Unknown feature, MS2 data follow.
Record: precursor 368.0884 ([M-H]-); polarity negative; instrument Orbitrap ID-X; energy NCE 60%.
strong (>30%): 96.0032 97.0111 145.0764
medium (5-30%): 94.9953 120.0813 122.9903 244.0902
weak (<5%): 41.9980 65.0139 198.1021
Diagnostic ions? 41.9980 = cyanate. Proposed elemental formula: C19H19N3OS2. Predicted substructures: amide, thioether, benzene ring, thiophene, pyrazole. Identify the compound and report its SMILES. Cc1cccc(-n2nc3c(c2NC(=O)Cc2cccs2)CSC3)c1C.
